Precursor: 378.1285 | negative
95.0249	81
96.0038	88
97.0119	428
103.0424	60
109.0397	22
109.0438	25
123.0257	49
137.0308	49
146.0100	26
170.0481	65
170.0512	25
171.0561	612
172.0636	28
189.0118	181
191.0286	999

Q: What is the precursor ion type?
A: [M-H]-
Q: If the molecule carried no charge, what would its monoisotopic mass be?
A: 379.1354
Q: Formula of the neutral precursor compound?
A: C21H21N3O2S
Q: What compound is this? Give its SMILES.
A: C1CCc2ccccc2C1NC(=O)COc1ncnc2sc3c(c12)CCC3
Q: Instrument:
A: Bruker timsTOF Pro 2
Q: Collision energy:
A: 60 eV
Q: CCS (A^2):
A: 197.3
